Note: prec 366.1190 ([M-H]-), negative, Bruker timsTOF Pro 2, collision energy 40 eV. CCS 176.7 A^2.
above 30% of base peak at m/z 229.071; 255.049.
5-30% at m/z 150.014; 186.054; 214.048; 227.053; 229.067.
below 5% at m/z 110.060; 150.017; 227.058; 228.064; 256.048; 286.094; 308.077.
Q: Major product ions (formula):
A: 229.071 C9H8F3N4-
Q: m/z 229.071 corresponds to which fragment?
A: C9H8F3N4-
Q: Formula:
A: C16H16F3N5O2
Q: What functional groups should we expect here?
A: amide; furan; pyrimidine; trifluoromethyl
Q: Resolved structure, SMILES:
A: N(C)(Cc1ccco1)C(=O)Cc1c(C)nc2nc(C(F)(F)F)nn2c1C
